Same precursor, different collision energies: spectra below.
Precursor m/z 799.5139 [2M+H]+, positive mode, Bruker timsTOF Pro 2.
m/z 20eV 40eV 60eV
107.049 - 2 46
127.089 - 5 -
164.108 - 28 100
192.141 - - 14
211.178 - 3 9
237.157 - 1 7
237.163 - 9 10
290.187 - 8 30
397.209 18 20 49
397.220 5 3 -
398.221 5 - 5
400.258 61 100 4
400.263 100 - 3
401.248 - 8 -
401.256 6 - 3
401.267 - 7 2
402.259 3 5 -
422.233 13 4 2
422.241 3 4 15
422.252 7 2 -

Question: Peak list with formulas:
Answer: 400.258 C23H34N3O3+, 290.187 C16H24N3O2+, 164.108 C10H14NO+, 107.049 C7H7O+
Question: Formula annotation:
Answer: C23H33N3O3
Question: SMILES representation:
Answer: C1CCCCC1C(=O)N1CCC(NC(=O)N(Cc2cccc(O)c2)C2CC2)CC1
